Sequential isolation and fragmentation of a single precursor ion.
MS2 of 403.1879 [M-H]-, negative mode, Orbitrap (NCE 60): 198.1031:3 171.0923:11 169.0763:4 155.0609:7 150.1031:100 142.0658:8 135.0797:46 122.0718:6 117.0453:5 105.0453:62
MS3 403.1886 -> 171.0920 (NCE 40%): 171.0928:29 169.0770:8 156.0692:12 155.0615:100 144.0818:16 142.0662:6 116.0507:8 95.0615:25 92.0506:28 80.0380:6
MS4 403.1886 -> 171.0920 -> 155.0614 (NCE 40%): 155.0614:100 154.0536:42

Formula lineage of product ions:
C22H23N6O2- -(C11H12N4O2)-> C11H11N2- -(CH4)-> C10H7N2-
- Formula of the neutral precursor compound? C22H24N6O2
- Top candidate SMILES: Cn1nc2c(c1NC(=O)C(=O)N1CCc3c(cnn3-c3ccccc3)C1)CCCC2
